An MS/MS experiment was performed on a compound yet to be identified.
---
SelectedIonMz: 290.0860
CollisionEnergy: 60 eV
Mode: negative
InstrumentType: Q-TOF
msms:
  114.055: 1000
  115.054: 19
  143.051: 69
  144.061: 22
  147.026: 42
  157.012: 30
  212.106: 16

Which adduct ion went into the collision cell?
[M-H]-
Elemental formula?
C15H17NO3S
Predicted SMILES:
O=C(O)C1CCCN1C(=O)C1SCCc2ccccc21
